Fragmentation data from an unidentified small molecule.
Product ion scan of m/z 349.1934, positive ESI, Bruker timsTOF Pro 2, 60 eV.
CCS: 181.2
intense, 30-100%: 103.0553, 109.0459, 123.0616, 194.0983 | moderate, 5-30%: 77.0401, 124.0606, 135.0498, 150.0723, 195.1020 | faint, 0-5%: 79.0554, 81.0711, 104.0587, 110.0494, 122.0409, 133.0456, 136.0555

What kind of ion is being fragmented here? [M+H]+. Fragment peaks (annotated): 194.0983 C11H13FNO+; 150.0723 C9H9FN+; 109.0459 C7H6F+. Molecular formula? C19H25FN2O3. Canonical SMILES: O=C(C(c1ccccc1F)N1CCOCC1)N1CCC12CCOCC2.
